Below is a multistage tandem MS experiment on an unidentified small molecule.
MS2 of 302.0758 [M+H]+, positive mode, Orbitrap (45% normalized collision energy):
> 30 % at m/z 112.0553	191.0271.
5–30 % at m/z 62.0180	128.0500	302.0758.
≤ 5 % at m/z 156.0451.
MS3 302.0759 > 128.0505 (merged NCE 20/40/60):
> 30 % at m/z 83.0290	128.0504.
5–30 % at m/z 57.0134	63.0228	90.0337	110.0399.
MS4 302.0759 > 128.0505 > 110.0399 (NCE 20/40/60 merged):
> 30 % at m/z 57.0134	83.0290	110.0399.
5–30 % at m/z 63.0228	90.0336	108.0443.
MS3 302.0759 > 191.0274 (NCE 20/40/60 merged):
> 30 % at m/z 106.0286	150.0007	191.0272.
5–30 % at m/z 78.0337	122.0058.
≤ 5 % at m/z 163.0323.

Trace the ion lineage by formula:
C15H13FN3OS+ -(C6H6FN)-> C9H7N2OS+
Formula	C15H12FN3OS
Smiles	Cc1nc2cc(NC(=O)c3ncc(F)cc3C)ccc2s1
